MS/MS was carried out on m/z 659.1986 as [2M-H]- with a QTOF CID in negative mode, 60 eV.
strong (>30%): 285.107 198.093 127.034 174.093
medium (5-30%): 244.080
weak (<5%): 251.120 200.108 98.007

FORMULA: C17H18N2O3S
FRAGMENTS: 285.107 C16H17N2OS-; 200.108 C13H14NO-; 174.093 C11H12NO-; 127.034 C5H7N2S-
SMILES: O=C(O)c1csc(CCNC(=O)C2CCc3ccccc3C2)n1
